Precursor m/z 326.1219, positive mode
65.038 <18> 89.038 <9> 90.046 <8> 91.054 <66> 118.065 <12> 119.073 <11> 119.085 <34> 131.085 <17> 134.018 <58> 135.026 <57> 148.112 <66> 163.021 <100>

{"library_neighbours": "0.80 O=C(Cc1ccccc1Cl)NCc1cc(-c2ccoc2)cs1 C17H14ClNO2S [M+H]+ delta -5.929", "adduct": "[M+H]+", "formula": "C19H19NO2S", "precursor_ion": "C19H20NO2S+", "fragments": "163.021 C9H7OS+, 148.112 C10H14N+, 135.026 C8H7S+, 134.018 C8H6S+, 131.085 C10H11+, 119.085 C9H11+, 118.065 C8H8N+, 91.054 C7H7+", "groups": "amide; benzene ring; furan; thiophene", "smiles": "CCC(C(=O)NCc1cc(-c2ccoc2)cs1)c1ccccc1", "instrument": "Orbitrap ID-X, MSn scans merged into one pseudo-MS2", "collision_energy": "merged NCE 15/20/40/60"}
